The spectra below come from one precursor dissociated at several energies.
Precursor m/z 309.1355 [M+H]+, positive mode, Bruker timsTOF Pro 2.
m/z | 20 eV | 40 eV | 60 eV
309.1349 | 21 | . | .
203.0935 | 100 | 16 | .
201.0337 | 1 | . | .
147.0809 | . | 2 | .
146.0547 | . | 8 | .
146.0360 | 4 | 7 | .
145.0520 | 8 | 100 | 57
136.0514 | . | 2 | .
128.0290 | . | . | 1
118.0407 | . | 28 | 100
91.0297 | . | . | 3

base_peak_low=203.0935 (C10H11N4O+); base_peak_high=118.0407 (C6H4N3+)
- Identify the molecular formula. C17H16N4O2
- What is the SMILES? CC1COc2ccccc2CN1C(=O)c1ccc2nc[nH]c2n1
